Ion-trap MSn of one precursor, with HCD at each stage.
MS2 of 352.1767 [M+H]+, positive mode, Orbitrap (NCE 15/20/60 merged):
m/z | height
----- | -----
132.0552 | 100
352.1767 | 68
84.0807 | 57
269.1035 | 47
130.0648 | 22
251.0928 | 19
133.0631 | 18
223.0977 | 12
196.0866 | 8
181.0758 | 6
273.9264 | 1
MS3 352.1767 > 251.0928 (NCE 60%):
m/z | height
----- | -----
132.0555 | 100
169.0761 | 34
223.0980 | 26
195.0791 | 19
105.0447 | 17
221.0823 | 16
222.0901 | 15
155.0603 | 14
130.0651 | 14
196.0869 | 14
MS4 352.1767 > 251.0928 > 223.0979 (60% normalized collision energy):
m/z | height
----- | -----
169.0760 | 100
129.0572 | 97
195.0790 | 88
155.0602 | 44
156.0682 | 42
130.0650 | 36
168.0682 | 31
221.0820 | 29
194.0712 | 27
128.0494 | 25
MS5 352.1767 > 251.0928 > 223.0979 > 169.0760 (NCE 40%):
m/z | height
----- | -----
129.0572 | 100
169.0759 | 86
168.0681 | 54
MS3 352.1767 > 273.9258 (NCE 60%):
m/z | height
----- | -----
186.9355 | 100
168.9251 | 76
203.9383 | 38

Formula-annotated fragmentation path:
C19H22N5O2+ -(C5H11NO)-> C14H11N4O+ -(CO)-> C13H11N4+ -(C2H2N2)-> C11H9N2+
formula: C19H21N5O2
smiles: O=C(c1cccc(NCc2cnc3ccnn3c2)c1)N1CCCC(O)C1
